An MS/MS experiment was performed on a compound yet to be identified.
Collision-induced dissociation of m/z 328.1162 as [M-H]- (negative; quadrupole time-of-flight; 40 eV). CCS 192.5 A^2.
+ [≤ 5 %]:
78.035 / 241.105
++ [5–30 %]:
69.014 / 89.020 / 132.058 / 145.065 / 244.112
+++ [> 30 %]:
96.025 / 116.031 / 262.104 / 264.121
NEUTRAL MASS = 329.1239
PRECURSOR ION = C16H17F3NO3-
FRAGMENTS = 264.121 C15H16F2NO-; 262.104 C15H14F2NO-; 244.112 C15H15FNO-; 145.065 C10H9O-; 132.058 C9H8O-; 116.031 C5H4F2N-; 89.020 C4H3F2-
FORMULA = C16H18F3NO3
RDBE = 7
GROUPS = carboxylic acid; tertiary amine; benzene ring; pyrrolidine; trifluoromethyl
SMILES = O=C(O)C1CN(CCc2ccc3c(c2)CCO3)CC1C(F)(F)F
